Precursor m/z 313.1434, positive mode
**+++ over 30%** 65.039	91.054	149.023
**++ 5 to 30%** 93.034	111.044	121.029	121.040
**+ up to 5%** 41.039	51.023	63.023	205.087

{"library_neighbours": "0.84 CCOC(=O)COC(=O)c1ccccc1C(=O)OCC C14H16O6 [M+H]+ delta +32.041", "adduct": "[M+H]+", "candidate_formulas": "C19H20O4 (-0.1 ppm), C9H18F2N6O4 (+1.2 ppm), C12H26ClN2O3P (-2.7 ppm); 21 CHNOPSFCl formulas within 5 ppm", "formula": "C19H20O4", "precursor_ion": "C19H21O4+", "fragments": "149.023 C8H5O3+, 121.029 C7H5O2+, 93.034 C6H5O+, 91.054 C7H7+", "smiles": "CCCCOC(=O)c1ccccc1C(=O)OCc1ccccc1", "name": "Benzyl butyl phthalate", "instrument": "Orbitrap ID-X, MSn scans merged into one pseudo-MS2", "collision_energy": "NCE 15/20/40/60 merged"}
